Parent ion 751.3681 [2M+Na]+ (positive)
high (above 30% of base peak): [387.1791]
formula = C21H24N4O2
instrument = Bruker timsTOF Pro 2
collision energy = 40 eV
ccs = 275.3
